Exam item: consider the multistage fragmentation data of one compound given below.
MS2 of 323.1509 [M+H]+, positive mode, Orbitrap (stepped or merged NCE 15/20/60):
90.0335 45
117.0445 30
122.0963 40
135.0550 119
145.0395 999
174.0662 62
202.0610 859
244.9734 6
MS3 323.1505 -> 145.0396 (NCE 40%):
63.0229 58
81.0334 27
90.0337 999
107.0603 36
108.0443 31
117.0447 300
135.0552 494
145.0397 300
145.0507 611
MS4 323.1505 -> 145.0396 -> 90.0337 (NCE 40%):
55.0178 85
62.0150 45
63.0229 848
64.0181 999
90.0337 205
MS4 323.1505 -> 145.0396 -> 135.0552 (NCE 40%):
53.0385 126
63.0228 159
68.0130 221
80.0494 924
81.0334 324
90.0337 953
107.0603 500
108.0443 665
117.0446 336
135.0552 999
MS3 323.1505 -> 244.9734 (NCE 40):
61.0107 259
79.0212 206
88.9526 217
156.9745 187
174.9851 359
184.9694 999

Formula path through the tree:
C18H19N4O2+ -(C10H14N2O)-> C8H5N2O+ -(C2HNO)-> C6H4N+
formula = C18H18N4O2
smiles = c1cc(C(=O)NCC(=O)Nc2c(C)cccc2C)cc2cn[nH]c12
